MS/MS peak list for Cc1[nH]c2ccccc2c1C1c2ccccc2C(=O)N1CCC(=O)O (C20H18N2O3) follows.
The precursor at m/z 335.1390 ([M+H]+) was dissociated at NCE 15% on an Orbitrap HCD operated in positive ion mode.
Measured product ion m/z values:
335.139 4 <C20H19N2O3+>, 317.128 7 <C20H17N2O2+>, 275.118 10 <C18H15N2O+>, 204.065 100 <C11H10NO3+>
